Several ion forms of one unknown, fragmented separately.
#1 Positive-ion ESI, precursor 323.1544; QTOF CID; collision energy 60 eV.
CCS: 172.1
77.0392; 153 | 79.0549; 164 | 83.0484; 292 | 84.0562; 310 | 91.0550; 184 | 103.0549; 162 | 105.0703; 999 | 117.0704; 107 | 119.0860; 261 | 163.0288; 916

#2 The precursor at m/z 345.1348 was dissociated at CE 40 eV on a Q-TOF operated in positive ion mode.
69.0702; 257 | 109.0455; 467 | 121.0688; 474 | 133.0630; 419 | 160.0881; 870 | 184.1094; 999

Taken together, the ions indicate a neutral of 322.1471 from 323.1544 as [M+H]+; 322.1456 from 345.1348 as [M+Na]+.
Question: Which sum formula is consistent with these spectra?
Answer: C15H22N4O2S
Question: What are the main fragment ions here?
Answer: from the [M+H]+ precursor, 105.0703 C8H9+; 103.0549 C8H7+; 91.0550 C7H7+; 84.0562 C3H6N3+; 79.0549 C6H7+
Question: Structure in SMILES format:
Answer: Cc1ccccc1C(NS(=O)(=O)c1cnnn1C)C(C)(C)C
